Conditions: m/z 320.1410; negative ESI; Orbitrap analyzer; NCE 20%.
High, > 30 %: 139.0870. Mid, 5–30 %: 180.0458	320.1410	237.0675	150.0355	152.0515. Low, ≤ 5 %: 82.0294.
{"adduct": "[M-H]-", "neutral_mass": "321.1489", "candidate_formulas": "C13H25Cl2N5 (-1.3 ppm), C19H19N3O2 (+1.7 ppm), C16H20FN3O3 (-1.8 ppm), C14H20ClN7 (+4.4 ppm), C11H23F4N3OS (-4.7 ppm); 19 CHNOPSFCl formulas within 5 ppm", "formula": "C16H20FN3O3", "smiles": "COc1cc(F)cc(CNC(=O)N2CCN(C3CC3)C(=O)C2)c1"}
